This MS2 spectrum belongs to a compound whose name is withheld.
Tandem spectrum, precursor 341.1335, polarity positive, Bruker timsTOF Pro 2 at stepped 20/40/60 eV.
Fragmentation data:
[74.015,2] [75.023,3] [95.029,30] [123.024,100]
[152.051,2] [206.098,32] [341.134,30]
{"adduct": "[M+H]+", "formula": "C16H21FN2O3S", "smiles": "O=C(c1ccc(F)cc1)N1CCC(N2CCS(=O)(=O)CC2)CC1", "name": "4-[1-(4-fluorobenzoyl)piperidin-4-yl]-1lambda6-thiomorpholine-1,1-dione"}
